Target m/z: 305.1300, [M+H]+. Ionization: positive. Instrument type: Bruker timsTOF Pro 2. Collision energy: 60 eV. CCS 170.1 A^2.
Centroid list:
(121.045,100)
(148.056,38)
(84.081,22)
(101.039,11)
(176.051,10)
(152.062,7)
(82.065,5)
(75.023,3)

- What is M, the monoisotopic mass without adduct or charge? 304.1223
- what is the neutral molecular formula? C16H17FN2O3
- Interpreted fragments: 176.051 C10H7FNO+; 148.056 C9H7FN+; 84.081 C5H10N+
- What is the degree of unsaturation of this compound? 9
- Enter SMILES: Cc1ccc(F)c2[nH]c(C(=O)N3CCC(C)(C(=O)O)C3)cc12
- So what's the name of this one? 1-(7-fluoro-4-methyl-1H-indole-2-carbonyl)-3-methylpyrrolidine-3-carboxylic acid
